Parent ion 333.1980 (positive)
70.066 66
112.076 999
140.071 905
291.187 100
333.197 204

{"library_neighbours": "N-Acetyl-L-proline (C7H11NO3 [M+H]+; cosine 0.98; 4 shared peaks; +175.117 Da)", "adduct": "[M+H]+", "formula": "C19H25FN2O2", "precursor_ion": "C19H26FN2O2+", "smiles": "CC(=O)N1CCCC1C(=O)NCC1(c2ccc(F)cc2)CCCC1", "name": "1-acetyl-N-{[1-(4-fluorophenyl)cyclopentyl]methyl}pyrrolidine-2-carboxamide", "instrument": "Bruker timsTOF Pro 2", "collision_energy": "20 eV", "ccs": "175.5"}
